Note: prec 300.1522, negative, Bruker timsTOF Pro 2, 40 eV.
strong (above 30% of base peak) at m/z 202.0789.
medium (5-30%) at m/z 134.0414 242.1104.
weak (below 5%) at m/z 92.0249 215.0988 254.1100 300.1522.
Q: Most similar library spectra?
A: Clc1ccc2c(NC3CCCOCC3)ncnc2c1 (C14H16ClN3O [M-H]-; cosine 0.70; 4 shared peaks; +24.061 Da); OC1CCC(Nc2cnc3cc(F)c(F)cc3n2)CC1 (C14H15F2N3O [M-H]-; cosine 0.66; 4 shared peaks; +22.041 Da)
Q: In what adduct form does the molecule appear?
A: [M-H]-
Q: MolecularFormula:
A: C17H20FN3O
Q: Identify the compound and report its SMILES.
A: OCC1CCCC1Nc1ccnc(Cc2ccc(F)cc2)n1
